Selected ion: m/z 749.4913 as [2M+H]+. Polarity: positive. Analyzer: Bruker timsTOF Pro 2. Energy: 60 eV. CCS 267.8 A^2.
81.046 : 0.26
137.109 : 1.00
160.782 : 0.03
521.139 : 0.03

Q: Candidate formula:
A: C19H30N6O2
Q: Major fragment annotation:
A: 137.109 C8H13N2+, 81.046 C4H5N2+
Q: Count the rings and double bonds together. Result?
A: 8
Q: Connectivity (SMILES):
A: Cc1noc(C)c1CNC(=O)N1CCN(Cc2cnn(C(C)(C)C)c2)CC1
Q: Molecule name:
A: 4-[(1-tert-butyl-1H-pyrazol-4-yl)methyl]-N-[(3,5-dimethyl-1,2-oxazol-4-yl)methyl]piperazine-1-carboxamide
